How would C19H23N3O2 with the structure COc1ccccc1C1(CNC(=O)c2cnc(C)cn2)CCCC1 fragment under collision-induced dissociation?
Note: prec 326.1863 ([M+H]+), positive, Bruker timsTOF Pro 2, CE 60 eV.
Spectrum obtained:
121.065 11 C8H9O+
93.045 20 C5H5N2+
91.055 100 C7H7+
81.070 3 C6H9+
79.055 2 C6H7+
77.039 3 C6H5+
